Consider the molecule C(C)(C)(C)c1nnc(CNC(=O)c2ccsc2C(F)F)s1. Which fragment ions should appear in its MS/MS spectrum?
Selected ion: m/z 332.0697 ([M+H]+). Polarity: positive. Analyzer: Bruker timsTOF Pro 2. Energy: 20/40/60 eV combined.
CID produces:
tall [30-100%]: 132.9923 [C5H3F2S+], 160.9873 [C6H3F2OS+], 292.0581 [C13H14N3OS2+], 332.0708 [C13H16F2N3OS2+] | medium [5-30%]: 77.0393, 91.0550, 93.0706, 99.0270, 112.0346, 112.9862, 127.0581, 155.0641 [C7H11N2S+], 312.0644 [C13H15FN3OS2+] | short [0-5%]: 97.0113, 111.0269, 122.0065
